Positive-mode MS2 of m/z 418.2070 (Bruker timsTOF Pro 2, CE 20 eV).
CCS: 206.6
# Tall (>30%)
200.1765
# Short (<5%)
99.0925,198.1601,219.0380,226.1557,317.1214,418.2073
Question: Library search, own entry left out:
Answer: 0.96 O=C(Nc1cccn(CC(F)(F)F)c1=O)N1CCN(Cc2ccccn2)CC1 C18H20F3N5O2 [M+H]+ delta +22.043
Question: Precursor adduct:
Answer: [M+H]+
Question: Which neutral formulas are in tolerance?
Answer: C17H33F2NO6S (+0.1 ppm), C18H26F3N5O3 (+2.3 ppm), C22H29FN3O2P (+3.8 ppm), C17H30F3NO7 (+5.5 ppm), C17H32N5O3PS (+8.1 ppm); 98 CHNOPSFCl formulas within 10 ppm
Question: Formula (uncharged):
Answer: C18H26F3N5O3
Question: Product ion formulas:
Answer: 219.0380 C8H6F3N2O2+, 200.1765 C10H22N3O+, 99.0925 C5H11N2+
Question: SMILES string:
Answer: CCC(C)NC(=O)CN1CCN(C(=O)Nc2ccc(OCC(F)(F)F)nc2)CC1
